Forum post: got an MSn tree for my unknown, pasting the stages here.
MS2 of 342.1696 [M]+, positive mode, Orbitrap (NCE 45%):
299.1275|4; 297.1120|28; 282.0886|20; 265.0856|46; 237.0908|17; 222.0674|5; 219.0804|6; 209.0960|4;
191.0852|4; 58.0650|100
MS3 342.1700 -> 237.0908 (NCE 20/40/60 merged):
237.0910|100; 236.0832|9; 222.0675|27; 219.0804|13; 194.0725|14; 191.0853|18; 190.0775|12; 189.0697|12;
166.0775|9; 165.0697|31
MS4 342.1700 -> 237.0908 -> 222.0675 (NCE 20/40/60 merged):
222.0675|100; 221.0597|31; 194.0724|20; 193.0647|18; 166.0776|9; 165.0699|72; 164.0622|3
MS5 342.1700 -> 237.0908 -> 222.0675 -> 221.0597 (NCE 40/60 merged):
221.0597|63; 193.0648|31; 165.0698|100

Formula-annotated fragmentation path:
C20H24NO4+ -(C4H11NO2)-> C16H13O2+ -(CH3)-> C15H10O2+ -(H)-> C15H9O2+
FORMULA	C20H24NO4+
NAME	Magnoflorine
SMILES	COc1ccc2c(c1O)-c1c(O)c(OC)cc3c1C(C2)[N+](C)(C)CC3
